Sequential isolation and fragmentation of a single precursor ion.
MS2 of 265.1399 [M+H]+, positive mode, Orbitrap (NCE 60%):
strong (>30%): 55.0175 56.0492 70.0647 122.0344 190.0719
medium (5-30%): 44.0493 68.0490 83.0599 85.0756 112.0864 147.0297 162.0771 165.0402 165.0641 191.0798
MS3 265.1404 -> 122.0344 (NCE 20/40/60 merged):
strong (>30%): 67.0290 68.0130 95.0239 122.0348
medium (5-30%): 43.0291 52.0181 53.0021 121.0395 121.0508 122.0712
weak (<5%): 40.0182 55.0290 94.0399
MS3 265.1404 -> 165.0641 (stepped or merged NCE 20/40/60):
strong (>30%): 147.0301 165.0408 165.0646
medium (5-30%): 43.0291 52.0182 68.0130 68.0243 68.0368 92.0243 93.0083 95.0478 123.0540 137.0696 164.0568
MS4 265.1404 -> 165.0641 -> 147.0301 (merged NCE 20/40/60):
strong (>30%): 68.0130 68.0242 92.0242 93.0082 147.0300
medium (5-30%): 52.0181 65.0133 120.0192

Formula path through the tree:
C11H17N6O2+ -(C5H10NO)-> C6H7N5O+ -(H4N)-> C6H3N4O+
1. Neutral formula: C11H16N6O2
2. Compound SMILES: COCc1cc(=O)n2[nH]c(N3CCNCC3)nc2n1
